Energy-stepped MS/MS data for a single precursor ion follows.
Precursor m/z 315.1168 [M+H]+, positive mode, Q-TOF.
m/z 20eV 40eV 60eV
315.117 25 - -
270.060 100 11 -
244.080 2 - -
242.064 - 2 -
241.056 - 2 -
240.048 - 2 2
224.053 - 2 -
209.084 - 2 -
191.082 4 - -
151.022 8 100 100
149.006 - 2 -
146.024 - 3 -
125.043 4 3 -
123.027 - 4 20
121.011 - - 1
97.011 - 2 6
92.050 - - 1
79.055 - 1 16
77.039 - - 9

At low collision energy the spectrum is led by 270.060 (C15H12NO2S+); at high energy, 151.022 (C8H7OS+) takes over.
What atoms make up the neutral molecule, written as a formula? C17H18N2O2S. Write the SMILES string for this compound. c12cc(C(=O)Nc3cccc(C(=O)NCC)c3)sc1CCC2. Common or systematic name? N-[3-(ethylcarbamoyl)phenyl]-4H,5H,6H-cyclopenta[b]thiophene-2-carboxamide.
